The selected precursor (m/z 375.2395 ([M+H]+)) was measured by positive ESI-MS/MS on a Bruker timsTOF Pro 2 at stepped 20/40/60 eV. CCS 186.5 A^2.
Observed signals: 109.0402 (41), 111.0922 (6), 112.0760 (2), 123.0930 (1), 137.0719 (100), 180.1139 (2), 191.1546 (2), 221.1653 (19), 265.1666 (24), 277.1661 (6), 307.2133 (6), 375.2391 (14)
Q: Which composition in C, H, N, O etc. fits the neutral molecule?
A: C20H30N4O3
Q: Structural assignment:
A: CCn1ncc(C(=O)N2CCN(C(=O)C3CC3)C3(CCOCC3)CC2)c1C
